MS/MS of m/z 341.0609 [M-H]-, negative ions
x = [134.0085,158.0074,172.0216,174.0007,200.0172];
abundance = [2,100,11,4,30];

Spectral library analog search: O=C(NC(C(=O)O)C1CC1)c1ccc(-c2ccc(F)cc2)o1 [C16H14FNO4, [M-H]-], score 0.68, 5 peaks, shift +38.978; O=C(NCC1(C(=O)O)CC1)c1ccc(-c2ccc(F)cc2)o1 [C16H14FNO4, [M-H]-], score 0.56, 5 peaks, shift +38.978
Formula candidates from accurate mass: C17H14N2O4S (+2.2 ppm), C19H16Cl2N2 (-2.6 ppm), C15H19O5PS (-2.6 ppm), C10H11FN8O3S (+6.7 ppm), C10H14F3N4O4P (-6.7 ppm); 110 CHNOPSFCl formulas within 10 ppm
Q: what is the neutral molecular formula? C17H14N2O4S
Proposed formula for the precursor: C17H13N2O4S-
Major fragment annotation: 200.0172 C11H6NOS-; 172.0216 C10H6NS-
Which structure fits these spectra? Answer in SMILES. O=C(NCC1CCOC1=O)c1ccc(-c2nc3ccccc3s2)o1
Instrument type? Bruker timsTOF Pro 2
Which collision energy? 40 eV
Collision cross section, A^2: 186.3
